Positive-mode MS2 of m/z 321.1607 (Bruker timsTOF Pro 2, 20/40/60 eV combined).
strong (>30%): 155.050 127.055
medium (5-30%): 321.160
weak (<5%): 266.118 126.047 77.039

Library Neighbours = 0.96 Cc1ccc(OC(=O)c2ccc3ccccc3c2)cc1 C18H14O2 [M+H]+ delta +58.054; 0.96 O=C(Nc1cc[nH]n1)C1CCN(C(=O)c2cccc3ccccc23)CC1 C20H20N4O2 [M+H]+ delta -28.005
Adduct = [M+H]+
Candidate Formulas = C13H20N8S (+0.8 ppm), C20H20N2O2 (+3.0 ppm), C17H24ClF3 (+4.9 ppm), C12H24N4O4S (+5.0 ppm), C11H23F3N2O5 (-7.8 ppm); 35 CHNOPSFCl formulas within 10 ppm
Formula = C20H20N2O2
Fragments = 266.118 C17H16NO2+; 155.050 C11H7O+; 127.055 C10H7+
Groups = amide, benzene ring, piperidine, alkyne
Smiles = C#CCNC(=O)C1CCN(C(=O)c2cccc3ccccc23)CC1
